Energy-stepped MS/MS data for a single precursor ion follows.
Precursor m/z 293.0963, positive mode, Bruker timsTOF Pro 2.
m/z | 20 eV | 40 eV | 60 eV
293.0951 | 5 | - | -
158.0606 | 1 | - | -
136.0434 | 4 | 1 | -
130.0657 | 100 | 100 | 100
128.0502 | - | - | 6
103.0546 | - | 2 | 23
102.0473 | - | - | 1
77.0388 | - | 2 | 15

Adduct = [M+H]+
Fragments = 130.0657 C9H8N+; 77.0388 C6H5+
Formula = C14H16N2O3S
Smiles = O=S1(=O)CCN(C(=O)Cc2c[nH]c3ccccc23)CC1
